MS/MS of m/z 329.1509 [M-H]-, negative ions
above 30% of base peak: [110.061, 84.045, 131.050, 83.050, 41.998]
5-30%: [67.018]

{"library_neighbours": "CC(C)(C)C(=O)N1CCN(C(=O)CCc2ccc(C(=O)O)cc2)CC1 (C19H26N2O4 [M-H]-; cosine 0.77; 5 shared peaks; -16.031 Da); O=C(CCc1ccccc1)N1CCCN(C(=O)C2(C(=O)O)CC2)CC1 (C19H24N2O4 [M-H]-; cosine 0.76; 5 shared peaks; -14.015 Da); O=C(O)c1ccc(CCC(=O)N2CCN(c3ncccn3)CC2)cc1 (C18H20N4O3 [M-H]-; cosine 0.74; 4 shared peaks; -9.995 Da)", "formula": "C18H22N2O4", "precursor_ion": "C18H21N2O4-", "diagnostic_ions": "41.998 = cyanate", "smiles": "N1(C(=O)Cc2ccc(C)cc2)CCN(C(=O)C2CC2C(=O)O)CC1", "instrument": "Orbitrap ID-X", "collision_energy": "60% (normalized)"}
